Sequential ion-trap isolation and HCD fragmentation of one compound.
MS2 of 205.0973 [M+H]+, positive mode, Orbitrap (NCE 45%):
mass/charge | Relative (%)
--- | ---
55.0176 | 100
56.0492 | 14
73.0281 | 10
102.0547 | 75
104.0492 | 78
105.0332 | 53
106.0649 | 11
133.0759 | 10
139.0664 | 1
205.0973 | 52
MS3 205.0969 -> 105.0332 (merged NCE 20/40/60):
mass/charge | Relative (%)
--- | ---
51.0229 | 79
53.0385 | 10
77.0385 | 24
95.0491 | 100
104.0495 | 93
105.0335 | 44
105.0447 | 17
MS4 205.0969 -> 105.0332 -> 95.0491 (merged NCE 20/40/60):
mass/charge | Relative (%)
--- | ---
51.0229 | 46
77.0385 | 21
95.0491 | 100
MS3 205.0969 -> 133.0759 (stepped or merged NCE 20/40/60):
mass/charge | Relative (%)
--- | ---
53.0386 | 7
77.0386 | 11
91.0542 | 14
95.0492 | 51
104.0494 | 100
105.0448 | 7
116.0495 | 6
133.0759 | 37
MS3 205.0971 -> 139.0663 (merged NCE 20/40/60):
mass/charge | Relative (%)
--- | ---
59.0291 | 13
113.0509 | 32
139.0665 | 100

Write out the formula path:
C11H13N2O2+ -(C3H4O2)-> C8H9N2+
{"formula": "C11H12N2O2", "smiles": "O=C(O)C1CN=C(c2ccccc2)NC1"}
